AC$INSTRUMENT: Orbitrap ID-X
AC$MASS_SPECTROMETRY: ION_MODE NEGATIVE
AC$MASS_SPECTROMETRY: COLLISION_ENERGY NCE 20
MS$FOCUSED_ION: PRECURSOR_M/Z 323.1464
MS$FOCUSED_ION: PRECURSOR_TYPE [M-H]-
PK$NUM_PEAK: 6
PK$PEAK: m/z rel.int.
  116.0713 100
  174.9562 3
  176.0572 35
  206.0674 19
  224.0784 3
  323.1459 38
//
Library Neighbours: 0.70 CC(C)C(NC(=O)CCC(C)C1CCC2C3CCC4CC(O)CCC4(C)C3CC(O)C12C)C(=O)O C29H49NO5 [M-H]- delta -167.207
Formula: C13H20N6O4
Class: Carboxylic acids and derivatives / Amino acids, peptides, and analogues
Smiles: CC(C)C(N)C(=O)OCCOCn1cnc2c(=O)nc(N)[nH]c21
Name: Valacyclovir
